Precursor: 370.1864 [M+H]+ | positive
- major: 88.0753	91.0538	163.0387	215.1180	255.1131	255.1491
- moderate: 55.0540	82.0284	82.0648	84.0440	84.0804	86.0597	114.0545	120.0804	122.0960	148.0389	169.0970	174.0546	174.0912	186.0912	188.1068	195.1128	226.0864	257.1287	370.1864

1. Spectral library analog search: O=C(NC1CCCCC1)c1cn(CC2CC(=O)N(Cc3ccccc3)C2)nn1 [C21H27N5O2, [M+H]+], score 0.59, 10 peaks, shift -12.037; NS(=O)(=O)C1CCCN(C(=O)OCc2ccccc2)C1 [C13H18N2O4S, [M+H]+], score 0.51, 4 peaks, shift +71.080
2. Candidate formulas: C14H32ClN5S2 (+1.0 ppm), C16H29F2NO4S (+1.6 ppm), C15H28FNO8 (-2.1 ppm), C11H24F5N5O3 (-2.2 ppm), C19H23N5O3 (-2.6 ppm); 26 CHNOPSFCl formulas within 5 ppm
3. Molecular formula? C19H23N5O3
4. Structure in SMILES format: O=C1CC(Cn2cc(C(=O)N3CCOCC3)nn2)CN1Cc1ccccc1
5. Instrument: Orbitrap ID-X
6. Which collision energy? NCE 30%
